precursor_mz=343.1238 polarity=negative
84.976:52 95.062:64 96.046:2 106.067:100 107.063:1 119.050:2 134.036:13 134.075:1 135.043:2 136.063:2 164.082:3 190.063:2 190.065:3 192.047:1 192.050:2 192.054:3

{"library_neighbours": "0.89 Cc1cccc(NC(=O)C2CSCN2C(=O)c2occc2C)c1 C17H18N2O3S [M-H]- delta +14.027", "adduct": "[M-H]-", "candidate_formulas": "C17H20N4O2S (+1.1 ppm), C15H25N2O3PS (-3.7 ppm), C16H22ClF5 (-5.6 ppm); 71 CHNOPSFCl formulas within 10 ppm", "formula": "C17H20N4O2S", "fragments": "164.082 C8H10N3O-, 134.036 C6H4N3O-, 106.067 C7H8N-, 95.062 C5H7N2-, 84.976 C3HOS-", "groups": "amide, thioether, benzene ring, pyrazole", "smiles": "C(=O)(c1cnn(C)c1C)N1CSCC1C(=O)Nc1ccc(C)cc1", "name": "3-(1,5-dimethyl-1H-pyrazole-4-carbonyl)-N-(4-methylphenyl)-1,3-thiazolidine-4-carboxamide", "instrument": "Bruker timsTOF Pro 2", "collision_energy": "60 eV", "ccs": "185.3"}
